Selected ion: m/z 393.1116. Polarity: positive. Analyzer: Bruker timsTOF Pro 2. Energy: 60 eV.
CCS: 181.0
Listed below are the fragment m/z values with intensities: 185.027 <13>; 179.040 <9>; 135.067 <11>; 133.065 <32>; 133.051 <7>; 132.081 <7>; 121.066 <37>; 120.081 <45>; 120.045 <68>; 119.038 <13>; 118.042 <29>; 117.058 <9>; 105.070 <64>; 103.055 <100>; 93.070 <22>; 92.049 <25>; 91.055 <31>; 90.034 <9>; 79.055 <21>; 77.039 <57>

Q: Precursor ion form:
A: [M+H]+
Q: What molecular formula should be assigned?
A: C18H20N2O6S
Q: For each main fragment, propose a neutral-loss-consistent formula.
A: 133.065 C9H9O+, 121.066 C8H9O+, 120.081 C8H10N+, 120.045 C7H6NO+, 105.070 C8H9+, 103.055 C8H7+, 91.055 C7H7+, 77.039 C6H5+
Q: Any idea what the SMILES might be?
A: COc1ccc(CCNC(C)=O)cc1S(=O)(=O)Nc1ccc(C(=O)O)cc1
